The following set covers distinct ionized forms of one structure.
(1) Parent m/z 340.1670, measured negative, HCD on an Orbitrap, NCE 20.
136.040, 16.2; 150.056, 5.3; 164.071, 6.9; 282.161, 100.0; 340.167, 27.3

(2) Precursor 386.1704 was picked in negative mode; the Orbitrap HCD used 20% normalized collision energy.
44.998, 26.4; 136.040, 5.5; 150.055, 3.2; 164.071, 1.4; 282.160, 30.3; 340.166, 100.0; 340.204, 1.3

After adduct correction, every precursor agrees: 341.1743 from 340.1670 as [M-H]-, 341.1722 from 386.1704 as [M+HCOO]-.
formula: C19H23N3O3
fragments: from the [M+HCOO]- precursor, 340.166 C19H22N3O3-; 282.160 C17H20N3O-; 150.055 C8H8NO2-
name: 6-Methyl-N-[3-(2-m-tolyloxy-acetylamino)-propyl]-nicotinamide
smiles: Cc1cccc(OCC(=O)NCCCNC(=O)c2ccc(C)nc2)c1
